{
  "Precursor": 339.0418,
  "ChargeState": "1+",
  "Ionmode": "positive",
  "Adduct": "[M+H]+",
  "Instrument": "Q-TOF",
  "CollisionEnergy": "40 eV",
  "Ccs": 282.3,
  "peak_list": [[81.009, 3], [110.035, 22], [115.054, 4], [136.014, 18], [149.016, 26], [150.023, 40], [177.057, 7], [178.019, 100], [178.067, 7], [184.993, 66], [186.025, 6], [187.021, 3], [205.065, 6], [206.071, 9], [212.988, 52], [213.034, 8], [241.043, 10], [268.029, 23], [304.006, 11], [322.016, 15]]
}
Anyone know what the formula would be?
C14H12Cl2N4O2
Elucidated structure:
NC(=O)c1cc(NC(=O)C2CC2c2cc(Cl)cc(Cl)c2)[nH]n1
Substance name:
5-[2-(3,5-dichlorophenyl)cyclopropaneamido]-1H-pyrazole-3-carboxamide
